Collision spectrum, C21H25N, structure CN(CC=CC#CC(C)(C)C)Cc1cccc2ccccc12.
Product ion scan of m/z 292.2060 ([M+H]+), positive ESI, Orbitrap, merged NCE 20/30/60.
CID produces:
77.038	3,
79.054	3,
91.054	5,
93.069	11,
115.054	8,
141.070	100,
292.206	12
